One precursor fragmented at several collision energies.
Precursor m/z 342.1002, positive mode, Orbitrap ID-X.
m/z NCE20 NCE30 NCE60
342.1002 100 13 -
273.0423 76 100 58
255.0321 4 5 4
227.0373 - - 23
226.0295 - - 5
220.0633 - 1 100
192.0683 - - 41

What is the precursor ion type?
[M+H]+
Annotated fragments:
227.0373 C13H8ClN2+, 192.0683 C13H8N2+
Composition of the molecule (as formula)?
C18H16ClN3O2
Proposed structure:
O=C(c1nc2ccccn2c1-c1ccc(Cl)cc1)N1CCOCC1
Molecule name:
4-[3-(4-CHLOROPHENYL)IMIDAZO[1,2-A]PYRIDINE-2-CARBONYL]MORPHOLINE
